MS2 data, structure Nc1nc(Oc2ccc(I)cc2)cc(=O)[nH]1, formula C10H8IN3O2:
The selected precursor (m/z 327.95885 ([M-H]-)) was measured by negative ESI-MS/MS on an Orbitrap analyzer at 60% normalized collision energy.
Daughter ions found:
strong (>30%): 126.90468 [I-]
medium (5-30%): 41.01403 65.01399 [C3HN2-] 65.99804 217.94724 218.93124 [C6H4IO-] 242.94260
weak (<5%): 108.01994 [C4H2N3O-]
